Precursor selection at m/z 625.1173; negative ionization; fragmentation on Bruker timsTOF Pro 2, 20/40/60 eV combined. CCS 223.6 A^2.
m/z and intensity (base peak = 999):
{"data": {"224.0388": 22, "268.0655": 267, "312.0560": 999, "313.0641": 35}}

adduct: [2M-H]-
formula: C13H15NO6S
fragments: 268.0655 C12H14NO4S-
smiles: c12c(cccc1S(=O)(=O)N1CCOC(C(=O)O)C1)CCO2
